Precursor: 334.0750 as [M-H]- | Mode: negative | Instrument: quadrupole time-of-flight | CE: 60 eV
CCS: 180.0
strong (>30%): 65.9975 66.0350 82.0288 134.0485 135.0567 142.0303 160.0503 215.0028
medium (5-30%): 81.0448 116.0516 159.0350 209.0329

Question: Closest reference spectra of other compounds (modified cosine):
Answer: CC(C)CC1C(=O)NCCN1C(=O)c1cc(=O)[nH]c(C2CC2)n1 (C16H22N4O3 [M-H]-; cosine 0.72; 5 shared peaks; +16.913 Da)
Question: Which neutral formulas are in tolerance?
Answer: C13H19Cl2F4N (-2.4 ppm), C16H15ClFN3O2 (-4.2 ppm), C10H19F2NO7S (-8.2 ppm), C9H17ClF3N5OS (+8.5 ppm), C8H17F3N5O2PS (+9.0 ppm); 80 CHNOPSFCl formulas within 10 ppm
Question: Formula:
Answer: C16H15ClFN3O2
Question: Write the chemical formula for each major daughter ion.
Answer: 160.0503 C8H6N3O-; 81.0448 C4H5N2-
Question: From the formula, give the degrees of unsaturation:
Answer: 10
Question: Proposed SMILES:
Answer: CN(Cc1c(F)cccc1Cl)C(=O)c1cc(=O)[nH]c(C2CC2)n1
